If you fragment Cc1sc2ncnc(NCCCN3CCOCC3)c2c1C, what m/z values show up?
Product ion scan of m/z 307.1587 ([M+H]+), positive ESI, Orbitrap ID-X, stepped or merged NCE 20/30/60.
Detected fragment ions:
{"ions": [
  {"mz": 163.0325, "intensity": 6},
  {"mz": 179.0513, "intensity": 3},
  {"mz": 192.0589, "intensity": 50},
  {"mz": 220.0902, "intensity": 100},
  {"mz": 307.1586, "intensity": 30}
]}
